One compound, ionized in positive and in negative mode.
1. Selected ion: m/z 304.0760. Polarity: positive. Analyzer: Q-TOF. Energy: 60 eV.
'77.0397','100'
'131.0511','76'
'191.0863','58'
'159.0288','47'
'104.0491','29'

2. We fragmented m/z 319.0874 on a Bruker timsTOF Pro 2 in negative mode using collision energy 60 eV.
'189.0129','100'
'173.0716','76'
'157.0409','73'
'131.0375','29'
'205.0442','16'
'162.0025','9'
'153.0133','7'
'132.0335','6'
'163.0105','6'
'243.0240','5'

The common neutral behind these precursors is 320.0953 from 304.0760 as [M+H-NH3]+, 320.0947 from 319.0874 as [M-H]-.
Question: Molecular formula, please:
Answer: C14H16N4O3S
Question: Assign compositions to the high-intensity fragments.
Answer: from the [M+H-NH3]+ precursor, 77.0397 C6H5+
Question: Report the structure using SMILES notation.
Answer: COc1cccc(-n2ccnc2SCCC(=O)NC(N)=O)c1
Question: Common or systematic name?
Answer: (3-{[1-(3-methoxyphenyl)-1H-imidazol-2-yl]sulfanyl}propanoyl)urea
